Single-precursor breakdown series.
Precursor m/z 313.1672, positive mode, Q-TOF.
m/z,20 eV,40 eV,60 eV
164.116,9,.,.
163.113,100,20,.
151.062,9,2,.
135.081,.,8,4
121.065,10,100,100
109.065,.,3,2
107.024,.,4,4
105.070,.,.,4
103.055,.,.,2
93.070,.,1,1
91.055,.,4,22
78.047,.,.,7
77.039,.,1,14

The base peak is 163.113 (C11H15O+) when the collision energy is low and 121.065 (C8H9O+) when it is high.
- What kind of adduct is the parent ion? [M+H]+
- What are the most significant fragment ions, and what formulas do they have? 163.113 C11H15O+; 121.065 C8H9O+; 91.055 C7H7+; 77.039 C6H5+
- Composition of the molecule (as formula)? C17H20N4O2
- Please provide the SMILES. COc1ccc(C(Nc2ncnc3onc(C)c23)C(C)C)cc1
